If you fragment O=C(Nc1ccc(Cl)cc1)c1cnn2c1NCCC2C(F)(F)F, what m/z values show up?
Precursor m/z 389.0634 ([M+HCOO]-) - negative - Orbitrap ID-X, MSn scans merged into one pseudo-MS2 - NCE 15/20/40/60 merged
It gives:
intense, over 30%: 94.041; 343.058
moderate, 5 to 30%: 120.056; 126.011; 150.047; 170.053; 247.039
faint, up to 5%: 65.014
